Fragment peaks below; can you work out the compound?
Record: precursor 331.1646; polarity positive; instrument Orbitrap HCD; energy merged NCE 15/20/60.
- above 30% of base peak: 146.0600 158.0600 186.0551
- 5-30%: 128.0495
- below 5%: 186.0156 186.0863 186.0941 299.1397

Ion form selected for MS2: [M+H]+. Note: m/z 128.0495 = C9H6N+. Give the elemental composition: C18H22N2O4. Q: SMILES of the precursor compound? CCC(CC)(NC(=O)Cn1ccc2ccccc2c1=O)C(=O)OC.
